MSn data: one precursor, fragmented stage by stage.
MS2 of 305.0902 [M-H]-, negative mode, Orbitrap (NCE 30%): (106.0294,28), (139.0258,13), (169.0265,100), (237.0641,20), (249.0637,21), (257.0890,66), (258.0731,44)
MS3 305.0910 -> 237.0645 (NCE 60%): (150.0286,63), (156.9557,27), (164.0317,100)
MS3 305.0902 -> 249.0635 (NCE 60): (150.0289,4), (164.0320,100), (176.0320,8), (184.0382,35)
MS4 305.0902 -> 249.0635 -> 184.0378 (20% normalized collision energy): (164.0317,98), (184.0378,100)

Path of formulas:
C16H12F3N2O- -(C3H4O)-> C13H8F3N2-
1. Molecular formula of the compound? C16H13F3N2O
2. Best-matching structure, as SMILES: O=C(CC1(C#N)CC1)NCC#Cc1ccc(C(F)(F)F)cc1
